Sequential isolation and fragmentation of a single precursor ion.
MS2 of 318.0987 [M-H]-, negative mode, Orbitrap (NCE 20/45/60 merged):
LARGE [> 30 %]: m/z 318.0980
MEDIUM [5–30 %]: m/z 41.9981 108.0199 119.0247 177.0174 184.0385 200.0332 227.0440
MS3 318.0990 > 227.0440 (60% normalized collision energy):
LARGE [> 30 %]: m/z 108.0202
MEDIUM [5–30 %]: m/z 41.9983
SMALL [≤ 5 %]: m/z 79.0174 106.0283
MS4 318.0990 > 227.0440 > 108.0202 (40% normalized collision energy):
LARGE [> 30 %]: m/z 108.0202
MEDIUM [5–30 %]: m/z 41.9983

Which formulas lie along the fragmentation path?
C17H12N5O2- -(C7H7)-> C10H5N5O2-
{"formula": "C17H13N5O2", "smiles": "O=c1nc(Oc2cnn(Cc3ccccc3)c2)[nH]c2cnccc12"}
